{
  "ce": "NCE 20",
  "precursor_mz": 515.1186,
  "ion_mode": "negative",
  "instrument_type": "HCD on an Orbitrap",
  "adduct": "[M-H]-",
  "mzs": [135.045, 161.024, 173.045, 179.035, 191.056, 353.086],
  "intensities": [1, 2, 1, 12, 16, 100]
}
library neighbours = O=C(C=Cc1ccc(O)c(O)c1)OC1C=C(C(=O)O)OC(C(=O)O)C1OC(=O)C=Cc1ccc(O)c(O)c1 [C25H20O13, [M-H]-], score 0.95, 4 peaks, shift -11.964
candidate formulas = C15H21F4N8O6P (+0.2 ppm), C24H27F3O5S2 (+1.3 ppm), C25H24O12 (-1.7 ppm), C21H29ClN4O5S2 (-1.8 ppm), C19H22F2N6O7S (+3.9 ppm); 284 CHNOPSFCl formulas within 5 ppm
formula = C25H24O12
fragments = 191.056 C7H11O6-, 179.035 C9H7O4-
name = Dicaffeoylquinic acid
smiles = O=C(C=Cc1ccc(O)c(O)c1)OC1CC(O)(C(=O)O)CC(OC(=O)C=Cc2ccc(O)c(O)c2)C1O
